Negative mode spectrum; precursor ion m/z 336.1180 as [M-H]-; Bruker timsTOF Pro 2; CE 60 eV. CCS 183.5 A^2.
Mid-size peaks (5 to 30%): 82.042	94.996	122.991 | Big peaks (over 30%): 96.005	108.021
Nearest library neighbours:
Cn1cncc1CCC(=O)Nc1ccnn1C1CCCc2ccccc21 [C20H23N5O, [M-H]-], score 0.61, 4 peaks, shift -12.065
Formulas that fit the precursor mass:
C13H18F3N3O4 (+1.0 ppm), C19H19N3OS (+1.2 ppm), C9H20FN9S2 (-4.3 ppm), C12H23ClF3NO4 (-4.4 ppm), C16H23N3OS2 (-8.8 ppm); 58 CHNOPSFCl formulas within 10 ppm
What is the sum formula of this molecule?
C19H19N3OS
Propose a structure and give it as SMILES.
O=C(Cc1cccs1)Nc1ccnn1C1CCCc2ccccc21
